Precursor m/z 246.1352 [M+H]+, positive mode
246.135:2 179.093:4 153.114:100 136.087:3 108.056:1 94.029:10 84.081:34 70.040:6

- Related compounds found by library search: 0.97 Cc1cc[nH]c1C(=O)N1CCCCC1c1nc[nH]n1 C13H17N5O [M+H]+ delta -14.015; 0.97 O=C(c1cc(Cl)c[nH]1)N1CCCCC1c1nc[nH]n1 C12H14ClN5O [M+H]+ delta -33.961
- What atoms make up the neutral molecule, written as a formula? C12H15N5O
- Output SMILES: C1CCN(C(=O)c2ccc[nH]2)C(c2nc[nH]n2)C1
- Which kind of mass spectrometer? Bruker timsTOF Pro 2
- CE: stepped 20/40/60 eV
- CCS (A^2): 150.3
